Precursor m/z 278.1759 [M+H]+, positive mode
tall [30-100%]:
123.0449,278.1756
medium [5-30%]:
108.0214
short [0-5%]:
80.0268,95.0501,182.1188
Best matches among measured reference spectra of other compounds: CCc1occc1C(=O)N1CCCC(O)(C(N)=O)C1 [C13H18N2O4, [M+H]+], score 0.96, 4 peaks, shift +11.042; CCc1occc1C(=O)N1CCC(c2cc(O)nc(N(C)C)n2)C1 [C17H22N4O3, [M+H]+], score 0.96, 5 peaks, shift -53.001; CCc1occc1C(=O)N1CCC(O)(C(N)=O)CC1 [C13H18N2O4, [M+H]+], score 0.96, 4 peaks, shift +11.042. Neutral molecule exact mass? 277.1678. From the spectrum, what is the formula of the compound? C16H23NO3. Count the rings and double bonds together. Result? 6. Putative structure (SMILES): CCc1occc1C(=O)N1CCC(C2CCOCC2)C1. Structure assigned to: 1-(2-ethylfuran-3-carbonyl)-3-(oxan-4-yl)pyrrolidine. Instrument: Bruker timsTOF Pro 2. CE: 20/40/60 eV combined. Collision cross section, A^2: 168.8.
